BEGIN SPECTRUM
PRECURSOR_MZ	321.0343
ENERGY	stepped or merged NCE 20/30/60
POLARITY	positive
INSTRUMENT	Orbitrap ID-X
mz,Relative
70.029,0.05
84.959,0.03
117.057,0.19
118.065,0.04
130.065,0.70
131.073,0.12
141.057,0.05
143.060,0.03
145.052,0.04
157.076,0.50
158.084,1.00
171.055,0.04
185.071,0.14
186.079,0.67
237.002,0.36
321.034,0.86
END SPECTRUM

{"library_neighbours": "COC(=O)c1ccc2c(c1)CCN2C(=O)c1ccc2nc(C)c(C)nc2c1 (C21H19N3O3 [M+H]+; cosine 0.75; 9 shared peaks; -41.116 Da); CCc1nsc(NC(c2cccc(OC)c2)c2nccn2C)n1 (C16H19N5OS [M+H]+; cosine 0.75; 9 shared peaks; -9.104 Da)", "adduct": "[M+H]+", "formula": "C13H13BrN4O", "fragments": "130.065 C9H8N+; 118.065 C8H8N+; 117.057 C8H7N+; 70.029 C3H4NO+", "smiles": "CCn1nncc1C(=O)N1CCc2cc(Br)ccc21"}
